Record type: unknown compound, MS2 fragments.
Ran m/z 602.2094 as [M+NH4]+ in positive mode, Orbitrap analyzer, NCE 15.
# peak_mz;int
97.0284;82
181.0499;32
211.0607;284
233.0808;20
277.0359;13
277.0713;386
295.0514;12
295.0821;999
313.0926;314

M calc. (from [M+NH4]+): 602.2094 - 18.0338 = 584.1756 Da
Considering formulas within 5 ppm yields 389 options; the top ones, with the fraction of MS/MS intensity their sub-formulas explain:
C18H30FN8O11P 0.0 ppm, 100%
C30H30ClF5O4 +0.5 ppm, 100%
C26H32O15 +2.5 ppm, 100%
Fragment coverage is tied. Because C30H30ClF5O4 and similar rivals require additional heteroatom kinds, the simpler C26H32O15 is chosen (+2.5 ppm; RDBE 11).
Reading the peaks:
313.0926 C14H17O8+, loss of C12H19NO7
295.0821 C14H15O7+, loss of C12H21NO8
277.0713 C14H13O6+, loss of C12H23NO9
211.0607 C10H11O5+, loss of C16H25NO10
181.0499 C9H9O4+, loss of C17H27NO11
97.0284 C5H5O2+, loss of C21H31NO13
Assign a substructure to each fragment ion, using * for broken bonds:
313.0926 *C1OCC(O)(COC(=O)c2cc(OC)c(O)c(OC)c2)C1O
211.0607 *COC(=O)c1cc(OC)c(O)c(OC)c1
181.0499 *C(=O)c1cc(OC)c(O)c(OC)c1
Structure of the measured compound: Seguinoside F, C26H32O15, COc1cc(C(=O)OCC2(O)COC(OC3C(Oc4ccc(O)cc4)OC(CO)C(O)C3O)C2O)cc(OC)c1O.
Predicted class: Tannins / Hydrolyzable tannins
